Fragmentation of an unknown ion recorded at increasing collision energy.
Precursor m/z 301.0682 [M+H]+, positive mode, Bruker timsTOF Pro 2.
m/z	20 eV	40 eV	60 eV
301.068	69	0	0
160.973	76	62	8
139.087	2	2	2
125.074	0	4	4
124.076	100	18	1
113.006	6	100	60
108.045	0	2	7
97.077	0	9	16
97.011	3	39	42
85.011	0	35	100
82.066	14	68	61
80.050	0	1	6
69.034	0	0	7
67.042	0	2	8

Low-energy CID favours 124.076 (C7H10NO+), whereas high-energy CID favours 85.011 (C4H5S+).
FRAGMENTS: 160.973 C5H5O2S2+; 124.076 C7H10NO+; 97.077 C5H9N2+; 97.011 C5H5S+; 85.011 C4H5S+; 82.066 C5H8N+
FORMULA: C12H16N2O3S2
SMILES: Cc1ccc(S(=O)(=O)NCCc2c(C)noc2C)s1
